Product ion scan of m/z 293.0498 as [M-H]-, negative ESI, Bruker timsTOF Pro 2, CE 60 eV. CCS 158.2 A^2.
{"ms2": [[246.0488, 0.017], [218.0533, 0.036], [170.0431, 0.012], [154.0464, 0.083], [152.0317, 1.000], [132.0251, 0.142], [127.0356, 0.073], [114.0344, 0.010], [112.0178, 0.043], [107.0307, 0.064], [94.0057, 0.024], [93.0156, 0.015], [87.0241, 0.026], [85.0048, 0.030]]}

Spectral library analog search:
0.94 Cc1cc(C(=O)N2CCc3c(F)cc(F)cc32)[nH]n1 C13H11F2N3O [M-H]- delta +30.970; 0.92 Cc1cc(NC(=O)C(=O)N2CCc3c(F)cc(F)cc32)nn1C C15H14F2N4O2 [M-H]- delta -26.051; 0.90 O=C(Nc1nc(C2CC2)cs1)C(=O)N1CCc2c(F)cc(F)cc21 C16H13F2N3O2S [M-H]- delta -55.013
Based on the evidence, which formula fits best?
C12H8F2N4O3
Ion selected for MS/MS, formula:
C12H7F2N4O3-
Formula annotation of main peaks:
154.0464 C8H6F2N-; 152.0317 C8H4F2N-; 132.0251 C8H3FN-; 127.0356 C7H5F2-; 107.0307 C7H4F-
What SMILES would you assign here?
O=C(c1n[nH]cc1[N+](=O)[O-])N1CCc2c(F)cc(F)cc21
